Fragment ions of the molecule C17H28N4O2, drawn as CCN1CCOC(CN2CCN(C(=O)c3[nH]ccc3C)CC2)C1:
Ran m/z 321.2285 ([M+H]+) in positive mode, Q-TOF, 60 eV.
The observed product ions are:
128.107/100|86.096/93|
99.092/81|108.045/73|
102.091/49|84.081/45|
70.065/40|80.050/22
CCS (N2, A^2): 178.2
